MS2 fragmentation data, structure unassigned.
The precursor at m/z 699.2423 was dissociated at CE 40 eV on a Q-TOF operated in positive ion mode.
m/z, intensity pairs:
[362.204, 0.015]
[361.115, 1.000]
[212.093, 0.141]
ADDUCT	[2M+Na]+
FORMULA	C14H19ClN6O2
SMILES	C1(n2cc(C(=O)OC)nn2)CCCN(Cc2c(Cl)cnn2C)C1
NAME	methyl 1-{1-[(4-chloro-1-methyl-1H-pyrazol-5-yl)methyl]piperidin-3-yl}-1H-1,2,3-triazole-4-carboxylate
